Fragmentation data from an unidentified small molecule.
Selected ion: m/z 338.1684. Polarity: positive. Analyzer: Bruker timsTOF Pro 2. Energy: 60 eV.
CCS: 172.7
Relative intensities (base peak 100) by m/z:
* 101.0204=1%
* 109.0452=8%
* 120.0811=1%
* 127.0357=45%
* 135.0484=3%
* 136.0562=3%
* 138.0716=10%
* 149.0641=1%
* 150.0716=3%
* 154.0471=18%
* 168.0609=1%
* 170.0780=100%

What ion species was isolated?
[M+H]+
Neutral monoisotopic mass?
337.1602
Molecular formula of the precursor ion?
C17H22F2N3O2+
Key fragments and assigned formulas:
170.0780 C9H10F2N+; 154.0471 C8H6F2N+; 127.0357 C7H5F2+
Annotate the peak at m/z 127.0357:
C7H5F2+
From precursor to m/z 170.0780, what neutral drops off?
C8H12N2O2
Substructure-indicative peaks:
109.0452 = fluorobenzyl
Q: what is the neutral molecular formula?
C17H21F2N3O2
Unsaturation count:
8
List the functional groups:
amide, lactam, tertiary amine, benzene ring, piperazine, aryl fluoride
Structure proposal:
CN(C)C(C(=O)N1CCN(C2CC2)C(=O)C1)c1c(F)cccc1F
